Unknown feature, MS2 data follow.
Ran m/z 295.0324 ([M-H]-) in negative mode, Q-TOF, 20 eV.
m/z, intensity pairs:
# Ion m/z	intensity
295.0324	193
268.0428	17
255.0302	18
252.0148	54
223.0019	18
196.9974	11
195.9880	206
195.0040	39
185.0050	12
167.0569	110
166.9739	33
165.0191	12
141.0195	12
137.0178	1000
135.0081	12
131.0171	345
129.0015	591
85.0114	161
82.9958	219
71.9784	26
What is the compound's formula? C11H12N4O2S2
Best-matching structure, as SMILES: CC1CC(Sc2nnnn2Cc2cccs2)C(=O)O1
